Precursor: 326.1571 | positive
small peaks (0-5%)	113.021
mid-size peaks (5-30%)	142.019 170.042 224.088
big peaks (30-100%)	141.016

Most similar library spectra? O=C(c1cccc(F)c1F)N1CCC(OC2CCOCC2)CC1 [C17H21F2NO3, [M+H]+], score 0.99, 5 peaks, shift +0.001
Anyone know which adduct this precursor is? [M+H]+
So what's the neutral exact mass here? 325.1489
Formula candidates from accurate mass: C17H21F2NO3 (+2.7 ppm), C17H24FNO2S (-4.2 ppm), C11H22F2N5O2P (+5.9 ppm), C14H28ClNO3S (+6.1 ppm), C10H18F3N7O2 (+7.4 ppm); 32 CHNOPSFCl formulas within 10 ppm
What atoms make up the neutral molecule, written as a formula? C17H21F2NO3
Elucidated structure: O=C(c1cccc(F)c1F)N1CCC(OCC2CCOC2)CC1
Which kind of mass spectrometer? Bruker timsTOF Pro 2
Energy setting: 40 eV
Collision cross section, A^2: 166.7
